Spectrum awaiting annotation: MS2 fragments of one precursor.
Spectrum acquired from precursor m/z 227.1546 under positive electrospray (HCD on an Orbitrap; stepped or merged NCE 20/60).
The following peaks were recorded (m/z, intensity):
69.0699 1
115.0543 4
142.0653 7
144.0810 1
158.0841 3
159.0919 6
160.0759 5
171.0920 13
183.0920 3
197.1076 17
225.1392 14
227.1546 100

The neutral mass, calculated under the [M+H]+ assumption, is 227.1546 - 1.0073 = 226.1473 Da.
My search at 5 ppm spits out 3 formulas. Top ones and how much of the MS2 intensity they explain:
C15H18N2 +1.4 ppm, 93%
C5H16F2N8 +3.2 ppm, 44%
C12H19FN2O -3.6 ppm, 1%
With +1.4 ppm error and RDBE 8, C15H18N2 fits the fragments better than the alternatives.
Observed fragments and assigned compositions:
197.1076 C13H13N2+, loss of C2H6
183.0920 C12H11N2+, loss of C3H8
171.0920 C11H11N2+, loss of C4H8
159.0919 C10H11N2+, loss of C5H8
142.0653 C10H8N+, loss of piperidine (C5H11N)
Substructures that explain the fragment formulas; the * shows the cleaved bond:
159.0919 *N(*)c1cc(C)c2ccccc2n1
142.0653 *c1cc(C)c2ccccc2n1
Which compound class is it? Aminoquinolines and derivatives
Everything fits Cc1cc(N2CCCCC2)nc2ccccc12, a C15H18N2 molecule.
